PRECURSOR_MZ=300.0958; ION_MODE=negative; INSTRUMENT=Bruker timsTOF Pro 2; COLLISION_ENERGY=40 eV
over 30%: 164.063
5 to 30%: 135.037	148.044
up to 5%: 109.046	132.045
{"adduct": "[M-H]-", "formula": "C16H13F2N3O", "precursor_ion": "C16H12F2N3O-", "fragments": "164.063 C8H7FN3-, 148.044 C8H5FN2-, 135.037 C7H4FN2-", "name": "N-[(5-fluoro-1H-1,3-benzodiazol-2-yl)methyl]-2-(2-fluorophenyl)acetamide", "smiles": "c12cc(F)ccc1[nH]c(CNC(=O)Cc1ccccc1F)n2"}
